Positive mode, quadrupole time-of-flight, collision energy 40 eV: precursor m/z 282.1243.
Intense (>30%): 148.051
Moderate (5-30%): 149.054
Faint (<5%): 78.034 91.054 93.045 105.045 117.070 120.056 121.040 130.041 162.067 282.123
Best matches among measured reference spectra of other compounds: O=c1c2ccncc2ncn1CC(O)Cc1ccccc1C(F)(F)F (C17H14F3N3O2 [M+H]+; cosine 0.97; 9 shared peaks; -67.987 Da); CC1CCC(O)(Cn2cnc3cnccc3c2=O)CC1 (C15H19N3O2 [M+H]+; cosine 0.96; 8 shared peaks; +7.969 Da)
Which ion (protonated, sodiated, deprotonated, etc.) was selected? [M+H]+
Formula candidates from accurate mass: C10H21Cl2N5 (-1.3 ppm), C16H15N3O2 (+2.1 ppm), C14H20NO3P (-3.8 ppm), C11H21FNO4P (-7.8 ppm), C12H21ClFNO3 (-8.5 ppm); 22 CHNOPSFCl formulas within 10 ppm
Based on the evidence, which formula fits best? C16H15N3O2
What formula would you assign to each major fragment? 162.067 C8H8N3O+; 148.051 C7H6N3O+
Which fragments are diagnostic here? 91.054 = benzyl/tropylium
How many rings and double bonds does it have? 11
SMILES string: O=c1c2ccncc2ncn1CC(O)Cc1ccccc1
